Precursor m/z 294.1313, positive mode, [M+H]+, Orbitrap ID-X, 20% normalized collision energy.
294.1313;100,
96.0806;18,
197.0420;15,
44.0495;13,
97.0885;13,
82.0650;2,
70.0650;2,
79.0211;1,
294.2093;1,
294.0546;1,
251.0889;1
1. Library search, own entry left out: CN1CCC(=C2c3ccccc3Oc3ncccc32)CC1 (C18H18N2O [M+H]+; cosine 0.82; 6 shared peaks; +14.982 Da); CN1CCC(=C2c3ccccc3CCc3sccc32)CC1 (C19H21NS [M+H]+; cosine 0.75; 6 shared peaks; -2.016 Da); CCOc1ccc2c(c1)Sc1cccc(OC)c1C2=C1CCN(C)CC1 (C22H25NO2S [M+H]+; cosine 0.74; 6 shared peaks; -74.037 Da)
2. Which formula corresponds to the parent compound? C19H19NS
3. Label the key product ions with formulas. 197.0420 C13H9S+, 97.0885 C6H11N+, 96.0806 C6H10N+, 44.0495 C2H6N+
4. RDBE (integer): 11
5. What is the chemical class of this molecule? Benzothiopyrans / 1-benzothiopyrans
6. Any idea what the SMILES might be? CN1CCC(=C2c3ccccc3Sc3ccccc32)CC1
7. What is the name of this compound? pimethixene
